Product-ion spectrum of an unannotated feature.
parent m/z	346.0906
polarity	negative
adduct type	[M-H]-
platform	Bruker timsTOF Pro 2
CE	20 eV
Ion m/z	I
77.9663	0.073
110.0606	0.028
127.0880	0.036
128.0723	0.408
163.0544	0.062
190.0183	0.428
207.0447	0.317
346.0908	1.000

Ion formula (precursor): C13H20N3O4S2-. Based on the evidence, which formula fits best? C13H21N3O4S2. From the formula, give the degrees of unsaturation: 5. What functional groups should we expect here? carboxylic acid, sulfonamide, piperidine, thiazole. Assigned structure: s1c(CC)cnc1CCNS(=O)(=O)N1CCCC(C(=O)O)C1.
